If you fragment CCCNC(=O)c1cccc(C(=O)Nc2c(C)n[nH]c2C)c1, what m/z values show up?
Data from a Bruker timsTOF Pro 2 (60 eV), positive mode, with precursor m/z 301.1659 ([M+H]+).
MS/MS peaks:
65.039:18 75.023:83[C6H3+] 76.030:55[C6H4+] 77.039:63[C6H5+] 92.050:100[C6H6N+] 103.018:50[C7H3O+] 103.055:30 104.026:40[C5H2N3+] 105.033:17[C7H5O+] 115.055:32 120.045:42[C7H6NO+] 122.072:20[C6H8N3+] 123.056:31[C6H7N2O+] 127.055:28 128.050:23[C9H6N+] 130.066:21[C9H8N+] 143.073:16[C10H9N+] 144.079:32 155.061:33 156.068:18
Collision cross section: 189.2
